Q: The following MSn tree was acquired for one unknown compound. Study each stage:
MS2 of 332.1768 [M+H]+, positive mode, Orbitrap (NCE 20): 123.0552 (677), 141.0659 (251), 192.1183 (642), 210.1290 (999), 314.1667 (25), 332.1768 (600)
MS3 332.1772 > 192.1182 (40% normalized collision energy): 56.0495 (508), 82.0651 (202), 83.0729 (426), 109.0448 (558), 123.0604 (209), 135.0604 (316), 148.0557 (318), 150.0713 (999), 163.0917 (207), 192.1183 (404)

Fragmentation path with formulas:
C18H23FN3O2+ -(C6H8N2O2)-> C12H15FN+
{"formula": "C18H22FN3O2", "smiles": "O=C(CCc1cnc[nH]1)N1CCC(O)(Cc2ccccc2F)CC1"}
